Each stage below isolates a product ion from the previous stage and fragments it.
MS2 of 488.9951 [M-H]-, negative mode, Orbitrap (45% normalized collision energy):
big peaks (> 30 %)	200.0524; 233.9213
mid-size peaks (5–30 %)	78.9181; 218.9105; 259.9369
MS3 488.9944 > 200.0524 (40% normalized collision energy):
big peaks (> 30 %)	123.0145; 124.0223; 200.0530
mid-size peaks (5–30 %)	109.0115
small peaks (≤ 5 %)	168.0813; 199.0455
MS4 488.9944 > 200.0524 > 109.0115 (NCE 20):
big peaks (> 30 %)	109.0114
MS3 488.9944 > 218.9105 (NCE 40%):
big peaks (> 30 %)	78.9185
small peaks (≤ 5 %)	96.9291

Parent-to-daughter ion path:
C21H18BrN2O3S2- -(C9H8BrNO3S)-> C12H10NS- -(C6H5N)-> C6H5S-
C21H18BrN2O3S2- -(C15H14N2OS)-> C6H4BrO2S-
FORMULA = C21H19BrN2O3S2
SMILES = CC(NS(=O)(=O)c1ccc(Br)cc1)C(=O)Nc1ccccc1Sc1ccccc1
